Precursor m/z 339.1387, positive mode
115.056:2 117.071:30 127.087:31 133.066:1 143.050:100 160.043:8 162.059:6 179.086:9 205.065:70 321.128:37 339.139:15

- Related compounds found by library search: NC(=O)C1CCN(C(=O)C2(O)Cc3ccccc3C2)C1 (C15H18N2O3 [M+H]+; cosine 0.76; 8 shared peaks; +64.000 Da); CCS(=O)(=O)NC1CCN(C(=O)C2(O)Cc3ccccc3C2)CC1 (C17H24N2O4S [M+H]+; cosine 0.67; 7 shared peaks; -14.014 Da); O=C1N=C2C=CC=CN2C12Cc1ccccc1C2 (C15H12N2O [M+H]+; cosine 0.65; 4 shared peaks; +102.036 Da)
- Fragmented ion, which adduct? [M+H]+
- Monoisotopic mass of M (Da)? 338.1300
- Which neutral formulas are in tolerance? C11H17F3N6O3 (0.0 ppm), C16H22F4OS (-3.9 ppm), C16H22N2O4S (+4.1 ppm), C13H24ClFN4OS (-8.6 ppm), C22H17F3 (+9.4 ppm); 66 CHNOPSFCl formulas within 10 ppm
- Chemical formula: C16H22N2O4S
- Which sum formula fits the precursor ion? C16H23N2O4S+
- List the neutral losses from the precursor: H2O (water) to 321.128
- Can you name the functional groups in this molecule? amide, alcohol, sulfonamide, benzene ring, pyrrolidine
- Please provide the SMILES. O=C(NCC1CCN(S(C)(=O)=O)C1)C1(O)Cc2ccccc2C1
- Instrument: Bruker timsTOF Pro 2
- Energy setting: 20 eV
- Collision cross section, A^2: 174.4
